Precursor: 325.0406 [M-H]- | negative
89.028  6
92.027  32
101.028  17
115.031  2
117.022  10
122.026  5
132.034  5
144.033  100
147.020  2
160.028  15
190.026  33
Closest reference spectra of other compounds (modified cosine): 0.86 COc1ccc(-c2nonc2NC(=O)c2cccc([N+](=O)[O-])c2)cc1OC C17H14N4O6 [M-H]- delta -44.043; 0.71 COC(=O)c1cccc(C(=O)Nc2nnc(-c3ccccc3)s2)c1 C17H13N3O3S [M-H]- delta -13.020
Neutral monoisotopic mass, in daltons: 326.0474
Give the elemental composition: C15H10N4O3S
Fragment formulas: 132.034 C7H4N2O-; 122.026 C6H4NO2-; 101.028 C7H3N-; 89.028 C6H3N-
How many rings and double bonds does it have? 13
Putative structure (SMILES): O=C(Nc1nc(-c2ccccc2)ns1)c1cccc([N+](=O)[O-])c1
Proposed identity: 3-nitro-N-(3-phenyl-1,2,4-thiadiazol-5-yl)benzamide
MS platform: Bruker timsTOF Pro 2
Energy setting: 60 eV
CCS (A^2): 174.4
